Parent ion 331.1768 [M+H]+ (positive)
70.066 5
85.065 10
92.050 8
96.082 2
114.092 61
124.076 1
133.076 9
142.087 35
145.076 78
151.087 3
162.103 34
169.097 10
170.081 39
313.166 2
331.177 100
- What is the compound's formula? C17H22N4O3
- Which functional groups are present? amide, lactam, alcohol, benzene ring, imidazole
- Structure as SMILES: O=C(CN1CCCCC(O)C1=O)NCCc1nc2ccccc2[nH]1
- Which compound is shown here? N-[2-(1H-1,3-benzodiazol-2-yl)ethyl]-2-(3-hydroxy-2-oxoazepan-1-yl)acetamide
- Which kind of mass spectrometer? Bruker timsTOF Pro 2
- Collision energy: 20/40/60 eV combined
- Collision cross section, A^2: 174.8
